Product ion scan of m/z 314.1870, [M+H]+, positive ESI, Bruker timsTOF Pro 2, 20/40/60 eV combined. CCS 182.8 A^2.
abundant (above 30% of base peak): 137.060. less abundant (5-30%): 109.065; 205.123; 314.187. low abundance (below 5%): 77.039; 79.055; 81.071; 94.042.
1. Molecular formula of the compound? C18H23N3O2
2. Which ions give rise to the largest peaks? 205.123 C13H17O2+, 137.060 C8H9O2+, 109.065 C7H9O+, 79.055 C6H7+, 77.039 C6H5+
3. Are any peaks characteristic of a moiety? 77.039 = phenyl
4. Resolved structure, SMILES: c1(OC2CCCC2)cc(OC)ccc1CNc1ccnc(C)n1
5. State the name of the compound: N-{[2-(cyclopentyloxy)-4-methoxyphenyl]methyl}-2-methylpyrimidin-4-amine
